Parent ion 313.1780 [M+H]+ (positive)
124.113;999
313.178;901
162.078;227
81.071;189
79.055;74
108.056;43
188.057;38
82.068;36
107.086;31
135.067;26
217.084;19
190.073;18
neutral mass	312.1699
formula	C16H20N6O
fragments	188.057 C8H6N5O+; 162.078 C7H8N5+; 124.113 C8H14N+; 108.056 C5H6N3+; 107.086 C8H11+; 81.071 C6H9+; 79.055 C6H7+
smiles	N1C(C(=O)Nc2cnn(-c3ncccn3)c2)CC2CCCCC12
instrument	Bruker timsTOF Pro 2
collision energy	20/40/60 eV combined
ccs	180.1
